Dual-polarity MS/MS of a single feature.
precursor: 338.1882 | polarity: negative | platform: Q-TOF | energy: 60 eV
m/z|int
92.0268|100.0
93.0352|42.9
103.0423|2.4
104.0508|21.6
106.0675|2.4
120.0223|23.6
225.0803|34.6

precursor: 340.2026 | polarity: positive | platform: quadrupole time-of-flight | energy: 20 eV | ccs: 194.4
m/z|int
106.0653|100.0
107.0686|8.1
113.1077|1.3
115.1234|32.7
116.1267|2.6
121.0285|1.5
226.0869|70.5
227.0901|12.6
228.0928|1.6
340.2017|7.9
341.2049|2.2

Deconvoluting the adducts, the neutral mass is 339.1955 from 338.1882 as [M-H]-; 339.1953 from 340.2026 as [M+H]+.
{"formula": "C20H25N3O2", "fragments": "from the [M-H]- precursor, 225.0803 C14H11NO2-, 104.0508 C7H6N-, 93.0352 C6H5O-", "smiles": "c1(C(=O)Nc2ccc(CN3CCN(CC)CC3)cc2)ccccc1O"}
